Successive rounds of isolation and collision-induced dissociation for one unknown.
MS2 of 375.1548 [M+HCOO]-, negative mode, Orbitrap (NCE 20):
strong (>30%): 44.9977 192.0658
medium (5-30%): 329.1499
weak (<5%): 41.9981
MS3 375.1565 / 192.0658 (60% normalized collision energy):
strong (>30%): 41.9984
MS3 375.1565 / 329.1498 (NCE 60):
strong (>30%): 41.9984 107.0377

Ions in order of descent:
C19H23N2O6-, minus C9H13NO3 gives C10H10NO3-
C19H23N2O6-, minus CH2O2 gives C18H21N2O4-
formula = C18H22N2O4
smiles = CCOc1ccc(NC(=O)NCC2(O)CCCc3occc32)cc1
